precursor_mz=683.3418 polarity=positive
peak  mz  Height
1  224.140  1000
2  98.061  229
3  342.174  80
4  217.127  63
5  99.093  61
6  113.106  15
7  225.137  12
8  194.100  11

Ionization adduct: [2M+H]+. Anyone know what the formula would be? C15H21F2N5O2. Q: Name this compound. 5-(4-{[1-(difluoromethyl)-1H-imidazol-2-yl]methyl}piperazine-1-carbonyl)-1-methylpyrrolidin-2-one. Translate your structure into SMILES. CN1C(=O)CCC1C(=O)N1CCN(Cc2nccn2C(F)F)CC1. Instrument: Bruker timsTOF Pro 2. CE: 60 eV. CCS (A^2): 251.1.
